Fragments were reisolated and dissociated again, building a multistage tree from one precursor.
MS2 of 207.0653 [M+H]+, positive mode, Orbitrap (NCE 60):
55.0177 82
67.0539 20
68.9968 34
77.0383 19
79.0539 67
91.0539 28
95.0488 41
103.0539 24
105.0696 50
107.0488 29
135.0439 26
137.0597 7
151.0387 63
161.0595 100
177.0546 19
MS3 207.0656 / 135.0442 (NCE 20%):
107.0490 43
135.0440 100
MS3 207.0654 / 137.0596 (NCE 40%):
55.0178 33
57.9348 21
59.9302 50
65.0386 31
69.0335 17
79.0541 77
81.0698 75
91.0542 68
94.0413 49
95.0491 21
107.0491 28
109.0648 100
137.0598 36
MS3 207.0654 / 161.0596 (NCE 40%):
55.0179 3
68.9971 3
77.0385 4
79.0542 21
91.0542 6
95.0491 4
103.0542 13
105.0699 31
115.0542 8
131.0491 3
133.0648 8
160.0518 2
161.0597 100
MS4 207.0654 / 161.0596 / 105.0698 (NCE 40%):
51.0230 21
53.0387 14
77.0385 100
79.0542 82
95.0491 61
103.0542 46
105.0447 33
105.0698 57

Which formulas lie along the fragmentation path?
C11H11O4+, minus C3H4O2 gives C8H7O2+
C11H11O4+, minus CH2O2 gives C10H9O2+, minus C2O2 gives C8H9+
Determine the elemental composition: C11H10O4. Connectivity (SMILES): Cc1cc(O)cc2c(=O)oc(CO)cc12. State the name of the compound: 7-Hydroxy-3-(hydroxymethyl)-5-methylisochromen-1-one.
